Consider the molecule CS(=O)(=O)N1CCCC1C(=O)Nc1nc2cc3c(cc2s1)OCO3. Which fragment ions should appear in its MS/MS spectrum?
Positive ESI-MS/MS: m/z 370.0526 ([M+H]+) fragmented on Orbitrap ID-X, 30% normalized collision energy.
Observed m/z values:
strong (>30%): 148.0424 [C5H10NO2S+]
medium (5-30%): 70.0650 [C4H8N+] 195.0220 [C8H7N2O2S+] 370.0514 [C14H16N3O5S2+]
